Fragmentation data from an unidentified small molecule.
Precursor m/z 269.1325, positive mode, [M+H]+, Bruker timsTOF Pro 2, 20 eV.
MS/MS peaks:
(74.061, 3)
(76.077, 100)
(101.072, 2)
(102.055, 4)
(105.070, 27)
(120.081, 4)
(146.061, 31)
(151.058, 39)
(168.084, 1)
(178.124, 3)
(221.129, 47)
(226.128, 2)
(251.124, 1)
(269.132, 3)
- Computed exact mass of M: 268.1245
- What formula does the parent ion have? C13H21N2O2S+
- What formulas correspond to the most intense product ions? 221.129 C12H17N2O2+, 151.058 C9H11S+, 146.061 C9H8NO+, 105.070 C8H9+, 76.077 C3H10NO+
- Formula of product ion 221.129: C12H17N2O2+
- Neutral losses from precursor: CH4S (methanethiol) to 221.129
- MolecularFormula: C13H20N2O2S
- RDBE: 5
- What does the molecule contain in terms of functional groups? alcohol; urea; thioether; benzene ring
- Elucidated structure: CSCc1cccc(CNC(=O)N(C)CCO)c1
